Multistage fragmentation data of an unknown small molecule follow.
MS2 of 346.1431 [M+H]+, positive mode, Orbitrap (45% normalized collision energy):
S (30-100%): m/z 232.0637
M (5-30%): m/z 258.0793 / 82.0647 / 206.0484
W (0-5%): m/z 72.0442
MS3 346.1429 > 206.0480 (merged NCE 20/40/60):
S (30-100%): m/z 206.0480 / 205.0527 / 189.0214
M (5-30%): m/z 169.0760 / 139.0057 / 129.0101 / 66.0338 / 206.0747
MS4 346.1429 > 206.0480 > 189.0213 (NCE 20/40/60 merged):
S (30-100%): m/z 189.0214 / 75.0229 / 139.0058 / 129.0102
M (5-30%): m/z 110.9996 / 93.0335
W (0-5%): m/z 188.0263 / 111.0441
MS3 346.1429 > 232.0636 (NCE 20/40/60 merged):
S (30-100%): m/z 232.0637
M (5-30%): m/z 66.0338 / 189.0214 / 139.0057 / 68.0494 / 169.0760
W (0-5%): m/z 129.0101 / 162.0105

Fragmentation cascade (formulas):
C17H21ClN5O+ -(C7H12N2O)-> C10H9ClN3+ -(H3N)-> C10H6ClN2+
C17H21ClN5O+ -(C5H10N2O)-> C12H11ClN3+
- From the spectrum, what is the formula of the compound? C17H20ClN5O
- Deduced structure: C1CN(CC(=O)NC)CCN1c1ccc(-c2ccccc2Cl)nn1
